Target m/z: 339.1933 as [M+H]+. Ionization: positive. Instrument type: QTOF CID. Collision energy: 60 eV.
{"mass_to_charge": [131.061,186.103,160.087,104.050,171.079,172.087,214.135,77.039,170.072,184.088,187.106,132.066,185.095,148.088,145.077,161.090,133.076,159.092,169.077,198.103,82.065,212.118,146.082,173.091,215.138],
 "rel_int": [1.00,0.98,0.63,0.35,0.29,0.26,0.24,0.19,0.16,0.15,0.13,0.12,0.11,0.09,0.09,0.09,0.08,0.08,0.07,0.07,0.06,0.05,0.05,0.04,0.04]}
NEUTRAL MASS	338.1855
PRECURSOR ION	C18H23N6O+
FRAGMENTS	214.135 C13H16N3+, 186.103 C11H12N3+, 184.088 C11H10N3+, 172.087 C10H10N3+, 170.072 C10H8N3+, 160.087 C9H10N3+, 131.061 C8H7N2+, 104.050 C7H6N+
FORMULA	C18H22N6O
RDBE	11
GROUPS	amide, aniline nitrogen, nitrile, pyridine, piperidine, pyrazole
SMILES	CNC(=O)c1ccn(C2CCCN(c3cc(C)nc(C)c3C#N)C2)n1
NAME	1-[1-(3-cyano-2,6-dimethylpyridin-4-yl)piperidin-3-yl]-N-methyl-1H-pyrazole-3-carboxamide
